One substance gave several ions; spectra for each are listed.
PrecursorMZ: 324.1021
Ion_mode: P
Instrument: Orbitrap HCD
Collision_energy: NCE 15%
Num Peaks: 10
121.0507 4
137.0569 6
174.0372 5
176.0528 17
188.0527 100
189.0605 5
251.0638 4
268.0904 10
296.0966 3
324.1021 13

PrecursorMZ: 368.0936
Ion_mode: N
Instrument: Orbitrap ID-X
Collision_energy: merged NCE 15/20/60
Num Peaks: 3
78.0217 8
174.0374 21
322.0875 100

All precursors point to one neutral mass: 323.0948 from 324.1021 as [M+H]+, 323.0954 from 368.0936 as [M+HCOO]-.
1. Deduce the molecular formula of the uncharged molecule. C15H13N7S
2. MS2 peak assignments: from the [M+HCOO]- precursor, 322.0875 C15H12N7S-
3. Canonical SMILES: c1sc(CCNc2ccc3nnnn3n2)nc1-c1ccccc1
